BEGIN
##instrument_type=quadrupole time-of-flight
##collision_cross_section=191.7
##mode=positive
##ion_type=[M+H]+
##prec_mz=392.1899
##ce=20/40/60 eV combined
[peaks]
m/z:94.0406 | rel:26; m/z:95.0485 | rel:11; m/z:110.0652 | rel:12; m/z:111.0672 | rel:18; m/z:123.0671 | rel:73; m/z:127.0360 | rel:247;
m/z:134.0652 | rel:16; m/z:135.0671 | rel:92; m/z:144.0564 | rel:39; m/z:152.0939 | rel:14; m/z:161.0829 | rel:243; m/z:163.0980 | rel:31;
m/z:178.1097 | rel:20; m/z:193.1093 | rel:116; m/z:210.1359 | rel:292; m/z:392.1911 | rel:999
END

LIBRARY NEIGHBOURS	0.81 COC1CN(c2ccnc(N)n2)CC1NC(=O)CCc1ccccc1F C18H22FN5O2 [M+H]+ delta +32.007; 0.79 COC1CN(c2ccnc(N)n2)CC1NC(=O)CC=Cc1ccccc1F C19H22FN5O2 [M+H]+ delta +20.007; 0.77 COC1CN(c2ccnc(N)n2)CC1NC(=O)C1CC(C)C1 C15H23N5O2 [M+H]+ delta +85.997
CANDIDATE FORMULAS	C19H23F2N5O2 (+1.6 ppm), C11H28ClF2N9S (-4.8 ppm), C18H33NO4S2 (-6.3 ppm); 78 CHNOPSFCl formulas within 10 ppm
FORMULA	C19H23F2N5O2
FRAGMENTS	163.0980 C8H11N4+, 127.0360 C7H5F2+
RDBE	10
SMILES	COC1CN(c2ccnc(N)n2)CC1NC(=O)CCCc1cc(F)ccc1F
